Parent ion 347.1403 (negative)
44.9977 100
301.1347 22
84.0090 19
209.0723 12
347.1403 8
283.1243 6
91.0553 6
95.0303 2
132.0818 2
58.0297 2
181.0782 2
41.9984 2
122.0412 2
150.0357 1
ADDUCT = [M+HCOO]-
CANDIDATE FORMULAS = C10H16F2N8O (+1.9 ppm), C17H19FN2O2 (-3.2 ppm), C10H24F2N4S2 (+3.5 ppm), C10H24FN2O5P (+4.7 ppm); 16 CHNOPSFCl formulas within 5 ppm
FORMULA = C17H19FN2O2
FRAGMENTS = 301.1347 C17H18FN2O2-, 283.1243 C17H16FN2O-, 84.0090 C3H2NO2-
SMILES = O=C(NCc1ccc(F)cc1)NCC(O)Cc1ccccc1
INSTRUMENT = Orbitrap ID-X, MSn scans merged into one pseudo-MS2
COLLISION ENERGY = merged NCE 15/20/40/60
